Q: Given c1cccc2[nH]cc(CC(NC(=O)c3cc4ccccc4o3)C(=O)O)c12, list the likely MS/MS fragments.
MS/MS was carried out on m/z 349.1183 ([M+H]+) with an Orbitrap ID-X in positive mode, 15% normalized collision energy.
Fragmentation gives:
<349.1170, 0.23> = C20H17N2O4+
<331.1078, 0.10> = C20H15N2O3+
<303.1129, 1.00> = C19H15N2O2+
<188.0706, 0.24> = C11H10NO2+
<187.0867, 0.18> = C11H11N2O+
<186.0551, 0.09> = C11H8NO2+
<144.0805, 0.08> = C10H10N+
<130.0651, 0.30> = C9H8N+
